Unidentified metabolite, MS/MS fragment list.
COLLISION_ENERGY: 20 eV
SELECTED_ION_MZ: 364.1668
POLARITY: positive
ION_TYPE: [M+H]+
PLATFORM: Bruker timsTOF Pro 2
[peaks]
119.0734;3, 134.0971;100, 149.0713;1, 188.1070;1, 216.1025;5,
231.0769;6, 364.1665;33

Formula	C21H21N3O3
Name	4-[1-(2-ethylphenyl)-5-oxopyrrolidine-3-carbonyl]-1,2,3,4-tetrahydroquinoxalin-2-one
Smiles	CCc1ccccc1N1CC(C(=O)N2CC(=O)Nc3ccccc32)CC1=O
